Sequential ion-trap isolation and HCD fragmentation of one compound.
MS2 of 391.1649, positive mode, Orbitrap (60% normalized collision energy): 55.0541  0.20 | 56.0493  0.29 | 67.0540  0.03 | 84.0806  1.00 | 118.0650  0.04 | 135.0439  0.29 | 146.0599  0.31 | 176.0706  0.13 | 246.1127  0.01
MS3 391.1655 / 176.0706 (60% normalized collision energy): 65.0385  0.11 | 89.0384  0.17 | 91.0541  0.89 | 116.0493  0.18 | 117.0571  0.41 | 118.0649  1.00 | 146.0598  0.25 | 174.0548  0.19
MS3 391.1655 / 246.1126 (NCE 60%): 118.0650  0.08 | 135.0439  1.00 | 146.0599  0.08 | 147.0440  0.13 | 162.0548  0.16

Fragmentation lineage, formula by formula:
C23H23N2O4+, minus C13H13NO2 gives C10H10NO2+
C23H23N2O4+, minus C9H7NO gives C14H16NO3+
Which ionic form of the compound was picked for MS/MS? [M+H]+
What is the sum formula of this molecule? C23H22N2O4
Best-matching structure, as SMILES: O=C(Cc1ccc2c(c1)OCO2)N1CCC(Oc2cccc3cccnc23)CC1
